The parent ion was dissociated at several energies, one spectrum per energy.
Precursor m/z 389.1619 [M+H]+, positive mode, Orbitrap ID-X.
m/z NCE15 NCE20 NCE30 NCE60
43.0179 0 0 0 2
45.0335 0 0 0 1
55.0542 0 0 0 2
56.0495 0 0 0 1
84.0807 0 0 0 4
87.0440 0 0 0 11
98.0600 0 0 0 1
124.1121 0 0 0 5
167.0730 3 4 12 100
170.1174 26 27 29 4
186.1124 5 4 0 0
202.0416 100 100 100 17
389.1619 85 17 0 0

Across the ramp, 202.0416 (C12H9ClN+) is the base peak at the low end and 167.0730 (C12H9N+) at the high end.
1. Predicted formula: C21H25ClN2O3
2. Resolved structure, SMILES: O=C(O)CCCN1CCC(OC(c2ccc(Cl)cc2)c2ccccn2)CC1
3. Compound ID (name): Bepotastine
